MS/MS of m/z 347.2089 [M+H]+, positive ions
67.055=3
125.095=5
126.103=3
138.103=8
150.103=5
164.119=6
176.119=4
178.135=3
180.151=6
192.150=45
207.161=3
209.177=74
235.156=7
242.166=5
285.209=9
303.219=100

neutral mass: 346.2005
formula: C18H26N4O3
fragments: 303.219 C17H27N4O+; 285.209 C17H25N4+; 235.156 C12H19N4O+; 209.177 C11H21N4+; 192.150 C11H18N3+; 180.151 C10H18N3+; 164.119 C9H14N3+; 138.103 C7H12N3+
groups: carboxylic acid; amide; piperidine
smiles: CC(C)c1nc(CC2CCN(C(=O)C3(C(=O)O)CC=CC3)CC2)n[nH]1
instrument: Bruker timsTOF Pro 2
collision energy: 20/40/60 eV combined
